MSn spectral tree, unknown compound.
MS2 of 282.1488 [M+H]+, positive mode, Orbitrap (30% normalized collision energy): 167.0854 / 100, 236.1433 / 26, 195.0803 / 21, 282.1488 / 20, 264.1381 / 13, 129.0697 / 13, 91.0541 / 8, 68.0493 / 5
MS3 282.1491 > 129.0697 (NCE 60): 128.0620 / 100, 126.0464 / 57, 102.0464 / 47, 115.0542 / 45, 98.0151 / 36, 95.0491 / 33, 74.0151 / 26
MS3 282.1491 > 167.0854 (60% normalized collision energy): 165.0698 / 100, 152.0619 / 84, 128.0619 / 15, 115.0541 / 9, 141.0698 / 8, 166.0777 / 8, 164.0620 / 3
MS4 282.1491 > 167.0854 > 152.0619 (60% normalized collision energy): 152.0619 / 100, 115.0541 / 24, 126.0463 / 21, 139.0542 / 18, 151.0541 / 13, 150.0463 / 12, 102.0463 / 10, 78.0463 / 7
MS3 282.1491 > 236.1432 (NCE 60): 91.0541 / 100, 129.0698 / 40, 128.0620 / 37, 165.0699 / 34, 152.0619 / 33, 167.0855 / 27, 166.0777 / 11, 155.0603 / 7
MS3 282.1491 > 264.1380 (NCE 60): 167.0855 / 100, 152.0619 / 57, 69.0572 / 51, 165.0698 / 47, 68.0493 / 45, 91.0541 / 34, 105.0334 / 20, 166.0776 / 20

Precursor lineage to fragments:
C18H20NO2+ -(C8H11NO2)-> C10H9+
C18H20NO2+ -(C5H9NO2)-> C13H11+ -(CH3)-> C12H8+
C18H20NO2+ -(CH2O2)-> C17H18N+
C18H20NO2+ -(H2O)-> C18H18NO+
1. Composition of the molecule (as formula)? C18H19NO2
2. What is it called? (S)-2,2-diphenyl-2-(pyrrolidin-3-yl)acetic acid
3. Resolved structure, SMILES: O=C(O)C(c1ccccc1)(c1ccccc1)C1CCNC1
